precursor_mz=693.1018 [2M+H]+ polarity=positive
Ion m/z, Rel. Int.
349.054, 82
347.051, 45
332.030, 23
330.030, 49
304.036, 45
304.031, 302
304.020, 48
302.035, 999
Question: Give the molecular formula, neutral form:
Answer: C14H16Cl2N2O4
Question: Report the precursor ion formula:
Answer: C28H33Cl4N4O8+
Question: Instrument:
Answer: Bruker timsTOF Pro 2
Question: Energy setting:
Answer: 40 eV
Question: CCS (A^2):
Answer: 236.2
